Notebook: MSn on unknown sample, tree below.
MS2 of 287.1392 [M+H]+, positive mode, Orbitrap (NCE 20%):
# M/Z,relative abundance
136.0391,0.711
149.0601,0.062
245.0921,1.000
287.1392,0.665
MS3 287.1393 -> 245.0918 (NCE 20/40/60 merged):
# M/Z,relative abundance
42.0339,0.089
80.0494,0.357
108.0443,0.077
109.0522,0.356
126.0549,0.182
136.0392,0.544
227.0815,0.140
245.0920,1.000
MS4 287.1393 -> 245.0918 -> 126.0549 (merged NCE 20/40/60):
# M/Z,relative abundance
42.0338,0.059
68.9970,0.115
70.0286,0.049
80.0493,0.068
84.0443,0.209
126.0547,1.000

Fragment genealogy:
C16H19N2O3+ -(C3H6)-> C13H13N2O3+
Question: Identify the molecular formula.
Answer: C16H18N2O3
Question: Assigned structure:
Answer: CC(C)Oc1ccccc1NC(=O)c1ccn(C)c(=O)c1
Question: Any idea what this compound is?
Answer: 1-methyl-2-oxo-N-[2-(propan-2-yloxy)phenyl]-1,2-dihydropyridine-4-carboxamide
